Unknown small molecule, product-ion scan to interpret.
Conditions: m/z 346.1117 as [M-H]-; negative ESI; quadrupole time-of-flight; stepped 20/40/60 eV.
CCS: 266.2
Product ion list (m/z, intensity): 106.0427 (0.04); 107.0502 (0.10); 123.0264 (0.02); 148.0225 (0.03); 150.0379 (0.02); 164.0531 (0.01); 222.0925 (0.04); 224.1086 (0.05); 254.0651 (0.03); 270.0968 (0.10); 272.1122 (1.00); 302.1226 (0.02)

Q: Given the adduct [M-H]-, what is the neutral mass? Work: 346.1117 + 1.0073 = 347.1190 Da.
Mass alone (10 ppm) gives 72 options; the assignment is C18H21NO4S, error -0.4 ppm, RDBE 9.
Observed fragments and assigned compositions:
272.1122 C16H18NOS-, loss of C2H2O3
270.0968 C16H16NOS-, loss of C2H4O3
107.0502 C7H7O-, loss of C11H13NO3S
106.0427 C7H6O-, loss of C11H14NO3S
Fragment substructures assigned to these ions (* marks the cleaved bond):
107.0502 *c1cccc(OC)c1
106.0427 *c1cccc(OC)c1
All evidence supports C18H21NO4S with the connectivity COc1cccc(C(C(=O)O)N2CC(CO)C(c3ccsc3)C2)c1.
The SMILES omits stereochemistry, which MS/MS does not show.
